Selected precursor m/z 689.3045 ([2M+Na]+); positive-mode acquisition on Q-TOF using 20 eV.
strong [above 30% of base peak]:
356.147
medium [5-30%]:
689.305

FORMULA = C18H23NO5
